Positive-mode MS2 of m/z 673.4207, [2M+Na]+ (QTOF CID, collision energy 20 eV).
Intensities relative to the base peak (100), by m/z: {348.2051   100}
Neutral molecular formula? C20H27N3O.
